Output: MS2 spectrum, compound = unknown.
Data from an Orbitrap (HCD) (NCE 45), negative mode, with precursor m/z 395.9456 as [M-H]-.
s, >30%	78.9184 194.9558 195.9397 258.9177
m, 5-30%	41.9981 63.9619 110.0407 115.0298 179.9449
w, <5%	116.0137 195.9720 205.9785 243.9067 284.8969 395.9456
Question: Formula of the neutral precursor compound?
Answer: C14H9BrFN3O3S
Question: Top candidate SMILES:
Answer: N#Cc1cc(Br)cc(S(=O)(=O)NC(=O)Cc2ccc(F)cn2)c1
